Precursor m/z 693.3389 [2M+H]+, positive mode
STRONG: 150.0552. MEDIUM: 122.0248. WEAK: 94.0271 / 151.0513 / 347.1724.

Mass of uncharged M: 346.1641. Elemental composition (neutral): C17H22N4O4. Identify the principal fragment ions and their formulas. 150.0552 C8H8NO2+, 122.0248 C6H4NO2+. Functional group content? amide; pyridine; morpholine. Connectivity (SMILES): CCOc1ccc(C(=O)N2CCOC(c3nnc(C(C)C)o3)C2)cn1. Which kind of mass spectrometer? Bruker timsTOF Pro 2. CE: 60 eV. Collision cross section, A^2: 254.3.
